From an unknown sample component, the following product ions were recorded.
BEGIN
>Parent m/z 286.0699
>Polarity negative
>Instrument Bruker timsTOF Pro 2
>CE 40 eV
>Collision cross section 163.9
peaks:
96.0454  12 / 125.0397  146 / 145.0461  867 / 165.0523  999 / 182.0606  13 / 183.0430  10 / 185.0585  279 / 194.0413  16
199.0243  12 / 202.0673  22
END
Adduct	[M-H]-
Formula	C13H12F3NO3
Smiles	CN1C(=O)CC(C(=O)O)C1c1ccc(C(F)(F)F)cc1
